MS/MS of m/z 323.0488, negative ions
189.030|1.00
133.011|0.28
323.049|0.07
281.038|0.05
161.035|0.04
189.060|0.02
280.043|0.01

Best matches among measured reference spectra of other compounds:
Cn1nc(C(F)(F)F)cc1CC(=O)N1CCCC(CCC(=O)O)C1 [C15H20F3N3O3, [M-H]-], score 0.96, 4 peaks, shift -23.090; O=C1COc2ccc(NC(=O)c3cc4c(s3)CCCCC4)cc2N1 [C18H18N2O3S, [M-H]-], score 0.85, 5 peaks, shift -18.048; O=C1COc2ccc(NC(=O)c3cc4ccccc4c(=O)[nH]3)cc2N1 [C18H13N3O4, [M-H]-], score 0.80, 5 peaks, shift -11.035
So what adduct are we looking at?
[M-H]-
Empirical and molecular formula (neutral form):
C17H12N2O3S
Which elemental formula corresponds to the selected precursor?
C17H11N2O3S-
Major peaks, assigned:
281.038 C15H9N2O2S-, 189.030 C9H5N2O3-, 161.035 C8H5N2O2-, 133.011 C8H5S-
Notes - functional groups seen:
amide, lactam, benzene ring, thiophene
Please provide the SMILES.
O=C1COc2ccc(NC(=O)c3cc4ccccc4s3)cc2N1
Instrument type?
Orbitrap ID-X
Which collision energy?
NCE 30
